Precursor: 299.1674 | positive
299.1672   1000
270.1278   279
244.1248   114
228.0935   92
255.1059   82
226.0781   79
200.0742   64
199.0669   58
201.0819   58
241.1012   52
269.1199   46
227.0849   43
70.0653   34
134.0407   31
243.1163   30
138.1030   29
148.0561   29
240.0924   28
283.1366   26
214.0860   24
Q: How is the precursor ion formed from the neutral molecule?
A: [M+H]+
Q: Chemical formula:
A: C17H19FN4
Q: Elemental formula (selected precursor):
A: C17H20FN4+
Q: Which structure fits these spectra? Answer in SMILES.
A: CCc1nn2c(N(C)C)cc(C)nc2c1-c1ccc(F)cc1
Q: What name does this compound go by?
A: 2-ethyl-3-(4-fluorophenyl)-N,N,5-trimethylpyrazolo[1,5-a]pyrimidin-7-amine
Q: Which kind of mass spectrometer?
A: Bruker timsTOF Pro 2
Q: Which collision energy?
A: stepped 20/40/60 eV
Q: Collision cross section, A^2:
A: 173.2
